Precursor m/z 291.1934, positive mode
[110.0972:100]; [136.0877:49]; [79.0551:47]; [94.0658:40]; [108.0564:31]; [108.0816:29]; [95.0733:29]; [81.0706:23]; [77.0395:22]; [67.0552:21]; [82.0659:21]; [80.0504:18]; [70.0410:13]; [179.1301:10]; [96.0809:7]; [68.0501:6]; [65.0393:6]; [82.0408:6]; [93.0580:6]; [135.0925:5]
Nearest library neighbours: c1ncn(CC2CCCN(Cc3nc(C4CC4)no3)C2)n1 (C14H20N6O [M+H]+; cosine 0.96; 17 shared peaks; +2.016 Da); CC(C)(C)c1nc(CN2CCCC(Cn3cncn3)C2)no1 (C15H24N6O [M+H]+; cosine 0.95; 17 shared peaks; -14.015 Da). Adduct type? [M+H]+. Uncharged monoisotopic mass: 290.1855. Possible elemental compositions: C16H25F3O (+1.3 ppm), C11H23FN6O2 (-1.8 ppm), C14H22N6O (+2.1 ppm), C13H26N2O5 (+6.7 ppm), C18H26O3 (-7.1 ppm); 13 CHNOPSFCl formulas within 10 ppm. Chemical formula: C14H22N6O. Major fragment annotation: 136.0877 C7H10N3+; 110.0972 C7H12N+; 108.0564 C5H6N3+; 94.0658 C6H8N+; 79.0551 C6H7+. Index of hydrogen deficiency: 7. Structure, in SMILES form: CCCc1nc(CN2CCCC(Cn3cncn3)C2)no1. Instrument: Bruker timsTOF Pro 2. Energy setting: 60 eV. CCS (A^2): 169.5.
